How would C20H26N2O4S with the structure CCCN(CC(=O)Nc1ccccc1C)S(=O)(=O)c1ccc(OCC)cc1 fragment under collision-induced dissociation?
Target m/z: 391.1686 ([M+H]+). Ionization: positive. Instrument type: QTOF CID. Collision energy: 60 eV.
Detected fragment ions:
'65.039','20' <C5H5+> | '72.081','18' <C4H10N+> | '77.039','100' <C6H5+> | '91.055','67' <C7H7+> | '93.034','17' <C6H5O+> | '109.029','74' | '121.065','97' <C8H9O+> | '149.072','15'
Ion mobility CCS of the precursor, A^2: 194.9
